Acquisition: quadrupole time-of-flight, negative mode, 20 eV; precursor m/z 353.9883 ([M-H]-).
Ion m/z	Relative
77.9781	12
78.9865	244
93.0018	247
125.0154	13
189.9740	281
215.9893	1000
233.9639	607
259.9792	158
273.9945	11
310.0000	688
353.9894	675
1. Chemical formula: C11H14ClNO6S2
2. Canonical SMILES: CC(CS(C)(=O)=O)NS(=O)(=O)c1cc(Cl)cc(C(=O)O)c1
